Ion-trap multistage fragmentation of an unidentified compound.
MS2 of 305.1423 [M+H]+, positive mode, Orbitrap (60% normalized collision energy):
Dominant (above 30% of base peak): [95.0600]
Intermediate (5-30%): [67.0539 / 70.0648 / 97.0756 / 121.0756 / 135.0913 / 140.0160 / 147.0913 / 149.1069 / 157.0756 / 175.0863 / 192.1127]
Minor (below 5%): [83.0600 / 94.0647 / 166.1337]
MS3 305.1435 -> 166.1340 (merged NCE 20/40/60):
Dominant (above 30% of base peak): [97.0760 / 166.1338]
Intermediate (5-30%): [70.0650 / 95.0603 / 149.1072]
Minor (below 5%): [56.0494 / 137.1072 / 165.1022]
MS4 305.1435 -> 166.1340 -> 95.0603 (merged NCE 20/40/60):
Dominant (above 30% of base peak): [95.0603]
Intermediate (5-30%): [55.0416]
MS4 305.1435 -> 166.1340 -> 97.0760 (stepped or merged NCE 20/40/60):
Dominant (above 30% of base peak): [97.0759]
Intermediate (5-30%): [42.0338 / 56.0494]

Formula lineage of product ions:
C15H21N4OS+ -(C6H5NOS)-> C9H16N3+ -(C4H9N)-> C5H7N2+
C15H21N4OS+ -(C6H5NOS)-> C9H16N3+ -(C4H7N)-> C5H9N2+
Elemental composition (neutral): C15H20N4OS
Report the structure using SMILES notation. c1(C)cscc1NC(=O)N1CCCC(c2ccn(C)n2)C1
